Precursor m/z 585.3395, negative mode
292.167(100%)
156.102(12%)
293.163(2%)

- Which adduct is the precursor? [2M-H]-
- Top-ranked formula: C15H23N3O3
- Anyone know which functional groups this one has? carboxylic acid, amide, piperidine, pyrazole
- Structure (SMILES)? N1(C(=O)CCc2ccnn2C)CCCC(CCC(=O)O)C1
- MS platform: Bruker timsTOF Pro 2
- Which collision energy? 40 eV
- Collision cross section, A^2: 236.8
